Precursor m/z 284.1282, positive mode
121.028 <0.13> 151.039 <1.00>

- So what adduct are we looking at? [M+H]+
- So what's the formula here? C17H17NO3
- Which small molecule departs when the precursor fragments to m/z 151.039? C9H11N
- Groups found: amide; benzene ring; furan
- What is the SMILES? O=C(NC1(c2ccccc2)CC1)c1occ2c1CCOC2
- MS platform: Orbitrap ID-X
- CE: 30% (normalized)
